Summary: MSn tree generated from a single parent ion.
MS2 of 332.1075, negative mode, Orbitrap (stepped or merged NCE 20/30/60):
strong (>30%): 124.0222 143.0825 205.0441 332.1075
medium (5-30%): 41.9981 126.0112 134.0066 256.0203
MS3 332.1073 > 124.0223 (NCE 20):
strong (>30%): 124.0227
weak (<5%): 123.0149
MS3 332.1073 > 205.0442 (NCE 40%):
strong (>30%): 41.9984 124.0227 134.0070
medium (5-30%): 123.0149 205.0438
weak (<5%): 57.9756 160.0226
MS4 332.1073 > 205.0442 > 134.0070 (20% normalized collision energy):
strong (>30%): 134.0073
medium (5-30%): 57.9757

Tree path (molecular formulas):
C16H18N3O3S- -(C6H9NO2)-> C10H9N2OS- -(C3H5NO)-> C7H4NS-
- How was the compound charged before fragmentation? [M-H]-
- Composition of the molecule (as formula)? C16H19N3O3S
- Compound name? 1-[3-(1,3-benzothiazol-2-yl)propanoyl]-4-hydroxypiperidine-4-carboxamide
- Translate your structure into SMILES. NC(=O)C1(O)CCN(C(=O)CCc2nc3ccccc3s2)CC1
